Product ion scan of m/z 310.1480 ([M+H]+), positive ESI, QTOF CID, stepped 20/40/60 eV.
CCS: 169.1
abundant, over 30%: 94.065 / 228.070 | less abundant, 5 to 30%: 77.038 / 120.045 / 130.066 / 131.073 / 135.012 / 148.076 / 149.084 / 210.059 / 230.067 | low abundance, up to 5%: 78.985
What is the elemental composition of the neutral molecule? C16H23NO3S
Enter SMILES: CC(C(=O)N(c1ccccc1)C1CCCCC1)S(C)(=O)=O
Structure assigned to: N-cyclohexyl-2-methanesulfonyl-N-phenylpropanamide
